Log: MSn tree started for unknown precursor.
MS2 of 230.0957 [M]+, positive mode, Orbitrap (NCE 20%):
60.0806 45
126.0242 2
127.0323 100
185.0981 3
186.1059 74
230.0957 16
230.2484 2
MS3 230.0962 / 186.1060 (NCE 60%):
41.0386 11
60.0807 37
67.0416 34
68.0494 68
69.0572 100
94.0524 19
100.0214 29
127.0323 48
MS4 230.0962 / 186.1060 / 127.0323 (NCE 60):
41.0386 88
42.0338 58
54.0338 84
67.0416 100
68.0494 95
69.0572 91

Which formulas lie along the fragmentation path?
C9H16N3O2S+, minus CO2 gives C8H16N3S+, minus C3H9N gives C5H7N2S+
Q: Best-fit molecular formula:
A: C9H16N3O2S+
Q: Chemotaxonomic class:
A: Amino acids, peptides, and analogues
Q: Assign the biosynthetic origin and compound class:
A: Alkaloids; Histidine alkaloids
Q: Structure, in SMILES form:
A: C[N+](C)(C)C(Cc1c[nH]c(=S)[nH]1)C(=O)O
Q: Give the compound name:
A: trimethyl-[(2S)-1-oxidanyl-1-oxidanylidene-3-(2-sulfanylidene-1,3-dihydroimidazol-4-yl)propan-2-yl]azanium
Q: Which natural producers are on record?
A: Caenorhabditis elegans
